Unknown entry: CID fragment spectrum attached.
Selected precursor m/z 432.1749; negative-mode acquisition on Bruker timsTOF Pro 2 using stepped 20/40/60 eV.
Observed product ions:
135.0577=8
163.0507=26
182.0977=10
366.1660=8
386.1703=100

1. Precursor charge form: [M+HCOO]-
2. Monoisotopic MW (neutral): 387.1770
3. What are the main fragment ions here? 386.1703 C18H23F3N3O3-; 163.0507 C8H7N2O2-
4. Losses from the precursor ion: CH2O2 (formic acid from the adduct) to 386.1703
5. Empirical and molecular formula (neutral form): C18H24F3N3O3
6. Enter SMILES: C1CC2(CCO1)CN(C(=O)NCc1cccc(OC)n1)CCC2C(F)(F)F
